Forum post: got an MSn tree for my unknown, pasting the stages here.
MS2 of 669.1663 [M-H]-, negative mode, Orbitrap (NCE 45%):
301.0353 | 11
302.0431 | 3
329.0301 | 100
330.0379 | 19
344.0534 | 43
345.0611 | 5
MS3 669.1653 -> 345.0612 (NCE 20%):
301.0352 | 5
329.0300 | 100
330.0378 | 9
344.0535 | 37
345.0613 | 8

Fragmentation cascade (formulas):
C29H33O18- -(C12H20O10)-> C17H13O8-
Question: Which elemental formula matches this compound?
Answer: C29H34O18
Question: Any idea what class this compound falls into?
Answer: Flavonoids
Question: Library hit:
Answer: Limocitrin 3-O-sophoroside
Question: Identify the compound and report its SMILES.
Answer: COc1cc(-c2oc3c(OC)c(O)cc(O)c3c(=O)c2OC2OC(CO)C(O)C(O)C2OC2OC(CO)C(O)C(O)C2O)ccc1O
